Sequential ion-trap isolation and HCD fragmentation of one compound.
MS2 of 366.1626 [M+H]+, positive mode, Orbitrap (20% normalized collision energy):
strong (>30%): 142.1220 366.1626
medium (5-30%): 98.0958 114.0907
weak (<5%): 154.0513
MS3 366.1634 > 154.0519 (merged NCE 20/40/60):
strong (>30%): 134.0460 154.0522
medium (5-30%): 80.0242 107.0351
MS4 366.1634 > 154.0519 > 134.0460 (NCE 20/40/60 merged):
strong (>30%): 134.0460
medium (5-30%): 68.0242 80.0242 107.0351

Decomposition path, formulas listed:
C21H24N3OS+ -(C11H18NOS)-> C10H6N2+
FORMULA	C21H23N3OS
CLASS	Organoheterocyclic compounds > Benzothiazines > Phenothiazines
SMILES	N#Cc1ccc2c(c1)N(CCCN1CCC(O)CC1)c1ccccc1S2
NAME	periciazine
